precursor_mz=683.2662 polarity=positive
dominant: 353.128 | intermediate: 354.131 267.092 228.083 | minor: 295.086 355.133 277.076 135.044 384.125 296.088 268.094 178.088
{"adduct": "[2M+Na]+", "neutral_mass": "330.1380", "formula": "C18H19FN2O3", "smiles": "CC(C)(O)C(=O)NCc1cccc(NC(=O)c2cccc(F)c2)c1", "instrument": "Bruker timsTOF Pro 2", "collision_energy": "60 eV", "ccs": "247.0"}
